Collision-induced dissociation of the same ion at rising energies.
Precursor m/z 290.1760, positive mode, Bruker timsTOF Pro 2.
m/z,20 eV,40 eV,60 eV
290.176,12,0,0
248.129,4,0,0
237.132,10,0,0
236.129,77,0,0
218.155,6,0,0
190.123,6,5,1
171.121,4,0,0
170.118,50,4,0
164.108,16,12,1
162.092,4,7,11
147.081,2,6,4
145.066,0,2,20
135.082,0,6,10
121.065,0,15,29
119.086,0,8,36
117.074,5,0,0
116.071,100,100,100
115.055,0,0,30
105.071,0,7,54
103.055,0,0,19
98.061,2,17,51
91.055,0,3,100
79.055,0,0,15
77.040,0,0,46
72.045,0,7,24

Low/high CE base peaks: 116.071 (C5H10NO2+) / 91.055 (C7H7+).
Precursor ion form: [M+H]+. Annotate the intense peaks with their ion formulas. 236.129 C13H18NO3+, 170.118 C9H16NO2+, 164.108 C10H14NO+, 162.092 C10H12NO+, 145.066 C10H9O+, 135.082 C9H11O+, 121.065 C8H9O+, 119.086 C9H11+. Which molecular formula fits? C17H23NO3. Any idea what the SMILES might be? Cc1ccc2c(c1)CN(C(=O)C(C)OCC1CC1)CCO2.
